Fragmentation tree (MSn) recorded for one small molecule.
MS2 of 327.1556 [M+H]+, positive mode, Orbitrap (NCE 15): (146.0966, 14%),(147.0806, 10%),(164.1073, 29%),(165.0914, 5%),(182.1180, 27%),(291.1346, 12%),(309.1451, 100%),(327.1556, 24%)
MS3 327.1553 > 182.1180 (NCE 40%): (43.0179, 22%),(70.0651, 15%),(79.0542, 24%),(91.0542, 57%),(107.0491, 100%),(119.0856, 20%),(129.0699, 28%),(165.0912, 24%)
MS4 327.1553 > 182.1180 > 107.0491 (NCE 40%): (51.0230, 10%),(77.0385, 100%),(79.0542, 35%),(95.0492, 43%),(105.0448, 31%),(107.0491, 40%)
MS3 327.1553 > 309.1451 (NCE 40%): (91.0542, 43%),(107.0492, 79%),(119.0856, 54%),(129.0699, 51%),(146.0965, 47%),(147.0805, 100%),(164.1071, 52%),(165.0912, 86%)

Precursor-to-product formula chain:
C15H23N2O6+ -(C5H7NO4)-> C10H16NO2+ -(C3H9NO)-> C7H7O+
C15H23N2O6+ -(H2O)-> C15H21N2O5+
State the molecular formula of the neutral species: C15H22N2O6
What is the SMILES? CC(NC(=O)C(N)CC(O)C(=O)O)C(O)C12CC1CC=CC2=O
